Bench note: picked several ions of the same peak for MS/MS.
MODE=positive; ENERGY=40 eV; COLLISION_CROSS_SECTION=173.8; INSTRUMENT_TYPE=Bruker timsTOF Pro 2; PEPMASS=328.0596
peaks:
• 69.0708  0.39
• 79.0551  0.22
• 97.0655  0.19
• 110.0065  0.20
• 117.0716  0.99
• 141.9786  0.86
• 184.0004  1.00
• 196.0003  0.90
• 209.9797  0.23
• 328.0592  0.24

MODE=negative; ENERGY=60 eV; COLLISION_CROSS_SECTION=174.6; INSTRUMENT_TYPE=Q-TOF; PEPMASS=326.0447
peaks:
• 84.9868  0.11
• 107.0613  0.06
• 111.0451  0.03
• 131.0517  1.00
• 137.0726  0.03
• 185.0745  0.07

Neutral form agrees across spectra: 327.0523 from 328.0596 as [M+H]+; 327.0520 from 326.0447 as [M-H]-.
{"formula": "C13H14FN3O2S2", "fragments": "from the [M+H]+ precursor, 196.0003 C7H6N3S2+, 117.0716 C6H10FO+, 97.0655 C6H9O+, 69.0708 C5H9+", "smiles": "c1(NC(=O)C2(CF)CCOCC2)nc(-c2cccs2)ns1"}
